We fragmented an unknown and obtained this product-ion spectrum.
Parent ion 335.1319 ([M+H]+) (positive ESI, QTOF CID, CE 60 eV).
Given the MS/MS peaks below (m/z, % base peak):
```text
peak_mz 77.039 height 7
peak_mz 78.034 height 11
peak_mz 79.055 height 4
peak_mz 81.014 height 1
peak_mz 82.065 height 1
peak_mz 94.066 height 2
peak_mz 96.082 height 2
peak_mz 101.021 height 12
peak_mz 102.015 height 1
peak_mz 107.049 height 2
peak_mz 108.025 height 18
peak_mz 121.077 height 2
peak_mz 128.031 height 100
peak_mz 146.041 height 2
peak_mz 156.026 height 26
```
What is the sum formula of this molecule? C16H16F2N4O2. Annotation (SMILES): Cc1nnc(C23CCC2CCN3C(=O)c2ccc(C(F)F)nc2)o1.
